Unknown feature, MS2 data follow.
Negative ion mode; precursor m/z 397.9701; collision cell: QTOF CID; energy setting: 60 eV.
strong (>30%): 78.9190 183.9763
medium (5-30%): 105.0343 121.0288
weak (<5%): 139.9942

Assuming [M-H]-, what neutral mass results? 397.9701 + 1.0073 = 398.9774 Da.
Allowing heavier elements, C15H14BrNO5S fits at -0.6 ppm (RDBE 9).
Proposed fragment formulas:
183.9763 C7H7BrN-, loss of C8H6O5S
139.9942 C6H4O2S-, loss of C9H9BrNO3
121.0288 C7H5O2-, loss of C8H8BrNO3S
105.0343 C7H5O-, loss of C8H8BrNO4S
78.9190 Br-, loss of C15H13NO5S; bromide
What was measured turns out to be COc1ccc(C(=O)O)cc1S(=O)(=O)Nc1ccc(C)cc1Br, i.e. C15H14BrNO5S.
